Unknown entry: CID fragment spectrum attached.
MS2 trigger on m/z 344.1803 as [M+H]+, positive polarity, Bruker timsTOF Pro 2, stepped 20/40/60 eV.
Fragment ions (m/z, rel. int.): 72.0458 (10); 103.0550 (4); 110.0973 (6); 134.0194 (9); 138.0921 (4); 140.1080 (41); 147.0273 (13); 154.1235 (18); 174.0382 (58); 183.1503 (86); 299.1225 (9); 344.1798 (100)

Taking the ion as [M+H]+, the neutral mass is 344.1803 - 1.0073 = 343.1730 Da.
Taking C19H25N3OS from the 43 candidates at 10 ppm (+3.5 ppm error, RDBE 9).
Peak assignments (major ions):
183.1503 C10H19N2O+, loss of C9H7NS
174.0382 C10H8NS+, loss of C9H18N2O
154.1235 C9H16NO+, loss of C10H10N2S
140.1080 C8H14NO+, loss of C11H12N2S
72.0458 C3H6NO+, loss of C16H20N2S
Substructure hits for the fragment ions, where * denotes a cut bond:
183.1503 *CN1CCC(CC(=O)N(C)C)CC1
174.0382 *Cc1ncc(-c2ccccc2)s1
154.1235 *CCC(CC*)CC(=O)N(C)C
72.0458 *C(=O)N(C)C
Pretty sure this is N,N-dimethyl-2-{1-[(5-phenyl-1,3-thiazol-2-yl)methyl]piperidin-4-yl}acetamide, C19H25N3OS, SMILES CN(C)C(=O)CC1CCN(Cc2ncc(-c3ccccc3)s2)CC1.
